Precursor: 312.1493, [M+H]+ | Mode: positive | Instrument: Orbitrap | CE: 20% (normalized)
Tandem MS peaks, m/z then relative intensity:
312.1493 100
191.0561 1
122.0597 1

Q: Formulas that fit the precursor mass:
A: C21H17N3 (-0.7 ppm), C10H22FN5O3S (-2.3 ppm), C11H26N3O3PS (-3.9 ppm), C8H22ClN9S (+4.1 ppm), C10H19F2N5O4 (+4.9 ppm); 16 CHNOPSFCl formulas within 5 ppm
Q: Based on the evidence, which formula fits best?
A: C21H17N3
Q: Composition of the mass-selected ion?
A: C21H18N3+
